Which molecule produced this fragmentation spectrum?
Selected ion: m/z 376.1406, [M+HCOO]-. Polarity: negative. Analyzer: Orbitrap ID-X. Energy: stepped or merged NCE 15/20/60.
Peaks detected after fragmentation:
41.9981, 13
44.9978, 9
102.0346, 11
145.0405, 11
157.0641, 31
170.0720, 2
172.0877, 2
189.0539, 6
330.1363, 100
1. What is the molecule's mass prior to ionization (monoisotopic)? 331.1433
2. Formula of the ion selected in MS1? C20H18N5O3-
3. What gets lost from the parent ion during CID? CH2O2 (formic acid from the adduct) to 330.1363
4. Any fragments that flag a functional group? 41.9981 = cyanate
5. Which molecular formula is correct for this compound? C19H17N5O
6. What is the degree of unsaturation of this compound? 14
7. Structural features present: amide, nitrile, benzene ring
8. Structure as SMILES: C(CNC(=O)c1cccc(C#N)c1)c1nnc(-c2ccccc2)n1C
